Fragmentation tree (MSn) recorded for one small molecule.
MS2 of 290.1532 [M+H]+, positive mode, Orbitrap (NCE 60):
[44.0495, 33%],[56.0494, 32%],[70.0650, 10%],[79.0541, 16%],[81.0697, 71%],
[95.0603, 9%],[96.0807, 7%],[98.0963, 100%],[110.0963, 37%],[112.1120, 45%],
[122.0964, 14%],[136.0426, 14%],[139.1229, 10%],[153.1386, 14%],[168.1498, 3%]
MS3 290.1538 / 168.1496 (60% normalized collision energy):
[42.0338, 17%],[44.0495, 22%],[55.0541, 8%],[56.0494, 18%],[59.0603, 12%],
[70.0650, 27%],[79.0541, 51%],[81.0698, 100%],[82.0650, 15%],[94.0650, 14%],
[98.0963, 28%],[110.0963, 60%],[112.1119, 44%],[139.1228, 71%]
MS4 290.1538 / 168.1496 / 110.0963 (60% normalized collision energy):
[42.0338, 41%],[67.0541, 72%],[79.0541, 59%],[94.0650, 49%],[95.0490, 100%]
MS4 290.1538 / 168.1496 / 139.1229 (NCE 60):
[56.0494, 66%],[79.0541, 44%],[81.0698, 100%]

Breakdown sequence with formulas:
C12H24N3O3S+, minus C3H6O3S gives C9H18N3+, minus C2H6N2 gives C7H12N+
C12H24N3O3S+, minus C3H6O3S gives C9H18N3+, minus CH3N gives C8H15N2+
Composition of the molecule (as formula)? C12H23N3O3S
Structure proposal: N1C(=O)CN(CCNS(=O)(=O)CC)C2CCCCC12
